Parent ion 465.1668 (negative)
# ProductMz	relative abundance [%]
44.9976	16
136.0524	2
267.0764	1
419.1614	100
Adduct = [M+HCOO]-
Formula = C24H24N2O5
Fragments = 419.1614 C24H23N2O5-
Smiles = COc1ccc(CC(=O)Nc2ccc3c(c2)CN(C(=O)c2ccco2)CC3)cc1OC
Instrument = Orbitrap ID-X
Collision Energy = NCE 20
